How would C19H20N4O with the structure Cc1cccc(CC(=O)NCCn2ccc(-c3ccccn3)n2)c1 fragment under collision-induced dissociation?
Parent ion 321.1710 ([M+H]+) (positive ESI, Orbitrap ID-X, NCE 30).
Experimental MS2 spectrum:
- > 30 %: 176.107 [C11H14NO+]
- 5–30 %: 105.070 [C8H9+] 146.071 [C8H8N3+] 189.113 [C10H13N4+] 321.173
